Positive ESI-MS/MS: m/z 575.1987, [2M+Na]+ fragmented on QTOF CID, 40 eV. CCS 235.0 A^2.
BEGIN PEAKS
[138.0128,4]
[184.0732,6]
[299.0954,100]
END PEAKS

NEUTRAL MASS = 276.1045
FORMULA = C13H16N4OS
GROUPS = amide; thioether; benzene ring
SMILES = CC(Sc1nncn1C)C(=O)N(C)c1ccccc1
NAME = N-methyl-2-[(4-methyl-4H-1,2,4-triazol-3-yl)sulfanyl]-N-phenylpropanamide
